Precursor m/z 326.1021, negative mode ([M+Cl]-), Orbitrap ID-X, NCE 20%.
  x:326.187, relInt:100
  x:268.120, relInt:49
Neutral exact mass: 291.1331
What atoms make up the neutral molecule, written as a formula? C13H17N5O3
